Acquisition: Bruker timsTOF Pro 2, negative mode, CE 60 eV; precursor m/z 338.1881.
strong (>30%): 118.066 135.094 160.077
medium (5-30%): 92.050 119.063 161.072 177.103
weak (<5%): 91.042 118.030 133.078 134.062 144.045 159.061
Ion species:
[M-H]-
Write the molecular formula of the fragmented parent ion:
C20H24N3O2-
Which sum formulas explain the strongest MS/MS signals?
160.077 C10H10NO-; 135.094 C8H11N2-; 118.066 C8H8N-
Q: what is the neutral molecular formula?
C20H25N3O2
What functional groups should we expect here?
amide; urea; benzene ring
Resolved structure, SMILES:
CC(=O)Nc1cccc(C(C)NC(=O)NC(C)c2ccc(C)cc2)c1
